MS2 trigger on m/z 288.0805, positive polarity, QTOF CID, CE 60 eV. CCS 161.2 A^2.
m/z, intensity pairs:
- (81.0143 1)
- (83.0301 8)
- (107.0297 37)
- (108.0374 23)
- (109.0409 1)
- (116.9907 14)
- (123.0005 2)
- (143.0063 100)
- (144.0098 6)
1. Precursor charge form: [M+H]+
2. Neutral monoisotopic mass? 287.0724
3. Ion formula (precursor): C13H16ClFNO3+
4. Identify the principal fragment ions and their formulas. 143.0063 C7H5ClF+; 108.0374 C7H5F+; 107.0297 C7H4F+
5. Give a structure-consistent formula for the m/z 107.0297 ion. C7H4F+
6. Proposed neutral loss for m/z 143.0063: C6H11NO3
7. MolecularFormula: C13H15ClFNO3
8. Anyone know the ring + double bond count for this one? 6
9. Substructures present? ester, methoxy, tertiary amine, benzene ring, morpholine, aryl fluoride, aryl chloride
10. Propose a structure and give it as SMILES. COC(=O)C1CN(Cc2cc(F)ccc2Cl)CCO1
